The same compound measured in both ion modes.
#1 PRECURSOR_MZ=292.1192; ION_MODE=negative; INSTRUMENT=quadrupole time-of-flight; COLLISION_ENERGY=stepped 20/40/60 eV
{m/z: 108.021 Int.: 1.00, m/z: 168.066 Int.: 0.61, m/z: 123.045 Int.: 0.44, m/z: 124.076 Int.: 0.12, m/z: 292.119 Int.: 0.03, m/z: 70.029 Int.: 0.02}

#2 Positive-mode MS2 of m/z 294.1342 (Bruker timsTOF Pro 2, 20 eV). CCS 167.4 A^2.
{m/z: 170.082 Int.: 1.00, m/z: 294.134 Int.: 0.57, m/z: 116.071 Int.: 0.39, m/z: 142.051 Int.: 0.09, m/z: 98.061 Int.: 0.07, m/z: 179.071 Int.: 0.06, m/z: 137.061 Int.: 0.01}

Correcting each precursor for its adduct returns 293.1265 from 292.1192 as [M-H]-, 293.1269 from 294.1342 as [M+H]+.
Identify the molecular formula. C15H19NO5
Major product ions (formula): from the [M+H]+ precursor, 179.071 C10H11O3+, 170.082 C8H12NO3+, 142.051 C6H8NO3+, 116.071 C5H10NO2+, 98.061 C5H8NO+
Give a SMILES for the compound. COc1ccccc1OCCC(=O)N1CCC(C(=O)O)C1
